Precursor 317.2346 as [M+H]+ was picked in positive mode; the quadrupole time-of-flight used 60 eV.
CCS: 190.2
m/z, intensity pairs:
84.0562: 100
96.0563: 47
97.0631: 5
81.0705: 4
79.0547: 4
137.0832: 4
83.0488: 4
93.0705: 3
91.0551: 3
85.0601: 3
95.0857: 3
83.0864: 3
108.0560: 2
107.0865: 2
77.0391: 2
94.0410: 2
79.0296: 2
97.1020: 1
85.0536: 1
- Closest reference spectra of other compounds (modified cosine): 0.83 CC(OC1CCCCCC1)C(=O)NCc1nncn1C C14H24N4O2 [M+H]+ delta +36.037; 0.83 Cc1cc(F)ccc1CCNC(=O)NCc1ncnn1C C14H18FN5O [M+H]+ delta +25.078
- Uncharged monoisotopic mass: 316.2263
- Write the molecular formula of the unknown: C18H28N4O
- Formula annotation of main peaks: 96.0563 C4H6N3+, 84.0562 C3H6N3+, 81.0705 C6H9+
- functional_groups: amide; nitrile; pyrazole
- Candidate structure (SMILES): CC(C)(C)C1CCC(CC(=O)Nc2ccn(CCC#N)n2)CC1
